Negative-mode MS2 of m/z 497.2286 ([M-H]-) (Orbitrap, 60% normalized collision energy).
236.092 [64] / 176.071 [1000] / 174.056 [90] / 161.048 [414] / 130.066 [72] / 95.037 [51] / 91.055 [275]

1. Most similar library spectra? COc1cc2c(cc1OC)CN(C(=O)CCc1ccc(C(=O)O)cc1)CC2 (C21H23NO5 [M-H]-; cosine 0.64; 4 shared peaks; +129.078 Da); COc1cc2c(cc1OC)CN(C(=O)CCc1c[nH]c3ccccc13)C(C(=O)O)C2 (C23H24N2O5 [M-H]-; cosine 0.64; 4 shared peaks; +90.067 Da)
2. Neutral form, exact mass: 498.2366
3. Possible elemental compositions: C19H38N4O9S (-0.1 ppm), C27H34N2O7 (-1.5 ppm), C26H37F2O5P (+2.4 ppm), C23H41F2O5PS (-4.3 ppm); 122 CHNOPSFCl formulas within 5 ppm
4. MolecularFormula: C27H34N2O7
5. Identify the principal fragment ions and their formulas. 236.092 C12H14NO4-; 176.071 C10H10NO2-; 174.056 C10H8NO2-; 161.048 C9H7NO2-; 130.066 C9H8N-; 95.037 C5H5NO-; 91.055 C7H7-
6. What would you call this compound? Moexipril
7. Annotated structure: CCOC(=O)C(CCc1ccccc1)NC(C)C(=O)N1Cc2cc(OC)c(OC)cc2CC1C(=O)O
